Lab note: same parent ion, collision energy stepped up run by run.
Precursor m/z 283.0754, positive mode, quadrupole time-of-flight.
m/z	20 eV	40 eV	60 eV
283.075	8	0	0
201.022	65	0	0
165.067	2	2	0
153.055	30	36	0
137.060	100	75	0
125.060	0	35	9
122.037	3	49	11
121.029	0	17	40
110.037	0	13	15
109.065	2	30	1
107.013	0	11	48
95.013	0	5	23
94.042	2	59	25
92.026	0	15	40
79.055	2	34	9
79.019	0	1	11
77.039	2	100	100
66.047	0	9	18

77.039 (C6H5+) becomes the base peak at high energy, while 137.060 (C8H9O2+) holds that role at low energy.
- Precursor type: [M+H]+
- what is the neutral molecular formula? C12H14N2O4S
- Structure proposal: COc1ccc(S(=O)(=O)n2cnc(C)c2)cc1OC
